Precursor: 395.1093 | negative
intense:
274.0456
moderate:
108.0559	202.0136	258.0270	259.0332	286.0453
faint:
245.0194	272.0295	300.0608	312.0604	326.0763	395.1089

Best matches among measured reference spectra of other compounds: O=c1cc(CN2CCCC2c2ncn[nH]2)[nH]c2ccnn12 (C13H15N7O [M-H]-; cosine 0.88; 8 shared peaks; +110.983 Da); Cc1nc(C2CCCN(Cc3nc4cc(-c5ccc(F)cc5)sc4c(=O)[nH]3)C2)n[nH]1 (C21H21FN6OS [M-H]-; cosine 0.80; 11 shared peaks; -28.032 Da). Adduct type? [M-H]-. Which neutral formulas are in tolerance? C19H17FN6OS (-0.7 ppm), C13H25ClN6O2S2 (-0.8 ppm), C21H15F3N4O (-8.1 ppm); 181 CHNOPSFCl formulas within 10 ppm. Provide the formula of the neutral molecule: C19H17FN6OS. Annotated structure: O=c1[nH]c(CN2CCCC2c2ncn[nH]2)nc2cc(-c3ccc(F)cc3)sc12. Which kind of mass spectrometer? Bruker timsTOF Pro 2. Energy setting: 40 eV. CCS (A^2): 196.3.
